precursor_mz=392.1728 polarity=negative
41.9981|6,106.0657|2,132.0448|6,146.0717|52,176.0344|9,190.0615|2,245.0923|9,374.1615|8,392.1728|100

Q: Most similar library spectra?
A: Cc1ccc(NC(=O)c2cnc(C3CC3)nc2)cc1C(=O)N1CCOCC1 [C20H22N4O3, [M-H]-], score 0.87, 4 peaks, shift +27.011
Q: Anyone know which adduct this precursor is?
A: [M-H]-
Q: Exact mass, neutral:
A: 393.1801
Q: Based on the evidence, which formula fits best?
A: C21H23N5O3
Q: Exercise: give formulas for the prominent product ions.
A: 374.1615 C21H20N5O2-, 245.0923 C13H13N2O3-, 146.0717 C8H8N3-, 132.0448 C8H6NO-, 41.9981 CNO-
Q: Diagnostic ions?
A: 41.9981 = cyanate
Q: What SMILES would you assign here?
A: Cc1c(NC(=O)c2cnc3c(c2)c(C)nn3C)cccc1C(=O)N1CCOCC1
Q: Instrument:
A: Orbitrap ID-X
Q: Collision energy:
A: NCE 20/45/60 merged
